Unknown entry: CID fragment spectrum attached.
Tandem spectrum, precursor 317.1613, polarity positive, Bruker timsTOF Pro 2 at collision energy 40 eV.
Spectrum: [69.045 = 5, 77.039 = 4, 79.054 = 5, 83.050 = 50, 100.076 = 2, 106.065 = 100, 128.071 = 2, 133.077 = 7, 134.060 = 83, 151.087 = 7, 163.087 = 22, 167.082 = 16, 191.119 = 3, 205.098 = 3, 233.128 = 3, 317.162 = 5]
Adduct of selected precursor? [M+H]+. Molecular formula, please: C16H20N4O3. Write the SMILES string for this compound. c1ccnc(C)c1CC(=O)NCC1CCOC1c1nc(C)no1.
